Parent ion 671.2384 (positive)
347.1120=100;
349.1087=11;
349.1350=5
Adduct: [2M+Na]+
Neutral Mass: 324.1241
Formula: C16H21ClN2O3
Instrument: Bruker timsTOF Pro 2
Collision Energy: 60 eV
Ccs: 265.1
